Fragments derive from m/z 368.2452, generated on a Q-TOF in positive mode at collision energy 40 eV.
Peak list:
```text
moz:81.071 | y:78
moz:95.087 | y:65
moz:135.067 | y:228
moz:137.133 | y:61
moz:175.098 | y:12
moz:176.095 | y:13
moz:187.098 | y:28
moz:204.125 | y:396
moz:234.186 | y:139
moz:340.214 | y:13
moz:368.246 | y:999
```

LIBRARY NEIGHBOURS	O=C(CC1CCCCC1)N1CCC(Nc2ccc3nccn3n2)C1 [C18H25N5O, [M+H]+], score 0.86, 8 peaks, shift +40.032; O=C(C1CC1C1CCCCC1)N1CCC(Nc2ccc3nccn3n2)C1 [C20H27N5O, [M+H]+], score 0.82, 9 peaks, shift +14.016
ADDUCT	[M+H]+
CANDIDATE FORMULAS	C21H29N5O (+1.9 ppm), C17H34FNO6 (+2.5 ppm), C13H33N7O3S (+3.7 ppm), C20H33NO5 (+5.6 ppm), C16H35FN3O3P (-5.7 ppm); 23 CHNOPSFCl formulas within 10 ppm
FORMULA	C21H29N5O
PRECURSOR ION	C21H30N5O+
FRAGMENTS	234.186 C15H24NO+, 204.125 C10H14N5+, 135.067 C6H7N4+, 95.087 C7H11+, 81.071 C6H9+
GROUPS	amide; pyrrolidine; imidazole
NAME	1-(decahydronaphthalene-1-carbonyl)-N-{imidazo[1,2-b]pyridazin-6-yl}pyrrolidin-3-amine
SMILES	O=C(C1CCCC2CCCCC21)N1CCC(Nc2ccc3nccn3n2)C1
